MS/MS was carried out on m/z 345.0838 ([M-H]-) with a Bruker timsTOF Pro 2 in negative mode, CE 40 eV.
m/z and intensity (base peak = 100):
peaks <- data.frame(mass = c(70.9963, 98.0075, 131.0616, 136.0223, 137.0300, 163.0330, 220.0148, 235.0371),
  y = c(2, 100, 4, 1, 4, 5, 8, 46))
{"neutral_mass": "346.0922", "candidate_formulas": "C14H22Cl2F2O3 (-1.0 ppm), C9H15FN10S2 (+1.2 ppm), C16H18N4OS2 (-3.3 ppm); 99 CHNOPSFCl formulas within 10 ppm", "formula": "C16H18N4OS2", "smiles": "C(CC#N)N(C)C(=O)Nc1ccc(Sc2nc(C)cs2)cc1C"}
